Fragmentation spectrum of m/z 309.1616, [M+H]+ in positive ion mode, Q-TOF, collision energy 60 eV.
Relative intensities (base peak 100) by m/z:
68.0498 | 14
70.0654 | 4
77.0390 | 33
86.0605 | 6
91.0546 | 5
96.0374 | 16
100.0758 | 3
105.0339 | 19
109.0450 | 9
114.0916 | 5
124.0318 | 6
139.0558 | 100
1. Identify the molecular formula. C16H21FN2O3
2. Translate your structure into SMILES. C(C(=O)N1CC2OCCN(C)C2C1)c1ccc(OC)c(F)c1
3. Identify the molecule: 1-[(4aS,7aR)-4-methyl-octahydropyrrolo[3,4-b][1,4]oxazin-6-yl]-2-(3-fluoro-4-methoxyphenyl)ethan-1-one
